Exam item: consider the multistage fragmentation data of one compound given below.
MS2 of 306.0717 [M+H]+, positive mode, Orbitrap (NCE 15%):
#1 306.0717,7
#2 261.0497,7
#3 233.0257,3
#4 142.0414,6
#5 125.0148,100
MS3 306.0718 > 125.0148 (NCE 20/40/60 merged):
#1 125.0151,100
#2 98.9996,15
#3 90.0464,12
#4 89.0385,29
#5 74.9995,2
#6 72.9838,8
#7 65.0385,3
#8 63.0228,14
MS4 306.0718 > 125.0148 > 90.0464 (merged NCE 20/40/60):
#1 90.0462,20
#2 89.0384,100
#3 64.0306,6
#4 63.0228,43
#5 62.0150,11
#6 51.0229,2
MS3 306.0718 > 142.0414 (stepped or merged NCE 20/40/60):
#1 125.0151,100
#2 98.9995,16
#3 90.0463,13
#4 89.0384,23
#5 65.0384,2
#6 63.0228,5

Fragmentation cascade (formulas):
C16H17ClNOS+ -(C9H11NOS)-> C7H6Cl+ -(Cl)-> C7H6+
C16H17ClNOS+ -(C9H8OS)-> C7H9ClN+
Q: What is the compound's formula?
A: C16H16ClNOS
Q: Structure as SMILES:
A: c1(SCC(=O)NCc2ccc(Cl)cc2)ccc(C)cc1
